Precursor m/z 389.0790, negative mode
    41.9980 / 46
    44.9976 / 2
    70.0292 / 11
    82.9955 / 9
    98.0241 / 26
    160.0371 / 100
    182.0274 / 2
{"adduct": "[M+HCOO]-", "formula": "C15H15F3N2O2S", "smiles": "CC(O)(CNC(=O)Nc1cccc(C(F)(F)F)c1)c1cccs1", "instrument": "Orbitrap ID-X", "collision_energy": "60% (normalized)"}
